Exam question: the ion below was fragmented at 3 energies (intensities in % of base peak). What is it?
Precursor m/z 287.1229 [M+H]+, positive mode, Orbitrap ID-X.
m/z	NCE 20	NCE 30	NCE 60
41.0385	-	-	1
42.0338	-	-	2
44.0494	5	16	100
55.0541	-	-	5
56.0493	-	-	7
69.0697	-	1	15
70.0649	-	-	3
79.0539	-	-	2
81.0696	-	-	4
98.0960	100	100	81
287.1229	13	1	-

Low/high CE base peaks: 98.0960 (C6H12N+) / 44.0494 (C2H6N+).
formula	C13H19FN2O2S
smiles	Fc1cccc(S(=O)(=O)N(C)C2CCCNCC2)c1
